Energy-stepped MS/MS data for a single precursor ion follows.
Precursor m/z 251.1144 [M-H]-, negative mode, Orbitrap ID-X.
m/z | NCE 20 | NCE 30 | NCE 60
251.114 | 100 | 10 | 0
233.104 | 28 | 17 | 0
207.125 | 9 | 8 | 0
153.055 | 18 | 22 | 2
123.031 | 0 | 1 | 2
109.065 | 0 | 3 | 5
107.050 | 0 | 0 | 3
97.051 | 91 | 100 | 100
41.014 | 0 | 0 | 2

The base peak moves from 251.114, C11H15N4O3-, at the lowest energy to 97.051, C3H5N4-, at the highest.
Deduce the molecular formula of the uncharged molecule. C11H16N4O3
Write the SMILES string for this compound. Cc1nc(NC(=O)C2CCCC(C(=O)O)C2)n[nH]1
